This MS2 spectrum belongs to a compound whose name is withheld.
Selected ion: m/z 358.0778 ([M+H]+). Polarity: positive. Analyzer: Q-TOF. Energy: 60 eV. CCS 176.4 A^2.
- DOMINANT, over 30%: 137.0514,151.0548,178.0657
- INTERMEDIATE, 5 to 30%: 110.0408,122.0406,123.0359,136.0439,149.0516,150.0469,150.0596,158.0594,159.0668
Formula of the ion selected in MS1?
C16H13FN5O2S+
Which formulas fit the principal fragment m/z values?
159.0668 C8H7N4+; 110.0408 C6H5FN+
The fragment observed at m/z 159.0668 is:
C8H7N4+
Product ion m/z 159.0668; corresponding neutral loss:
C8H6FNO2S
Formula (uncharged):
C16H12FN5O2S
Tentative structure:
Cc1cccc(S(=O)(=O)Nc2cc(-c3nc[nH]n3)ccc2F)c1C#N
